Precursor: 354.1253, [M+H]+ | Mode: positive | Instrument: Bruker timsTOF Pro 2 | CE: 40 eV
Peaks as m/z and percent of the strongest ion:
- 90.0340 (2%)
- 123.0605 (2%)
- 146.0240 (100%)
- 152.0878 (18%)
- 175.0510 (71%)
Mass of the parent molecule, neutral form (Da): 353.1176. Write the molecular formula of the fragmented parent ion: C19H17FN3O3+. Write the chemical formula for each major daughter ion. 152.0878 C9H11FN+, 146.0240 C8H4NO2+. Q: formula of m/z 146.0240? C8H4NO2+. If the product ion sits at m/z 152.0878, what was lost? C10H6N2O3. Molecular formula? C19H16FN3O3. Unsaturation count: 13. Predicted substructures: amide, benzene ring, pyrimidine, aryl fluoride. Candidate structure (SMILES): O=C(Cn1c(=O)[nH]c2ccccc2c1=O)N1CCc2ccc(F)cc2C1. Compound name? 3-[2-(7-fluoro-1,2,3,4-tetrahydroisoquinolin-2-yl)-2-oxoethyl]-1,2,3,4-tetrahydroquinazoline-2,4-dione.
